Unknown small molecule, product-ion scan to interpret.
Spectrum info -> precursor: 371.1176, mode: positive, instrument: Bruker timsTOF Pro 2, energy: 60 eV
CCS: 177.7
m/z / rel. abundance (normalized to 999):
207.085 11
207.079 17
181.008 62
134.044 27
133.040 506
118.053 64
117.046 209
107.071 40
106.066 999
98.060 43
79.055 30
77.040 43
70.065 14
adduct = [M+H]+
formula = C18H18N4O3S
smiles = c1ccc2c(S(=O)(=O)Nc3ccc(CN4CCCC4=O)cc3)c[nH]c2n1
